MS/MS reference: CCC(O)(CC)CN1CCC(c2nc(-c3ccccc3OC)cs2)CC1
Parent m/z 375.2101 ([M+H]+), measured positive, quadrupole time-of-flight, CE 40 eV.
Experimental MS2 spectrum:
BEGIN PEAKS
96.0814=8 (C6H10N+)
164.1447=9 (C11H18N+)
166.1599=25 (C11H20N+)
192.0487=20 (C10H10NOS+)
204.0487=9 (C11H10NOS+)
218.0644=25 (C12H12NOS+)
228.0487=8 (C13H10NOS+)
229.0562=9 (C13H11NOS+)
231.0720=11 (C13H13NOS+)
232.0793=16 (C13H14NOS+)
242.0643=9 (C14H12NOS+)
243.0721=13 (C14H13NOS+)
244.0799=89 (C14H14NOS+)
258.0954=76 (C15H16NOS+)
275.1215=20 (C15H19N2OS+)
314.1583=26 (C19H24NOS+)
357.2004=100 (C21H29N2OS+)
END PEAKS
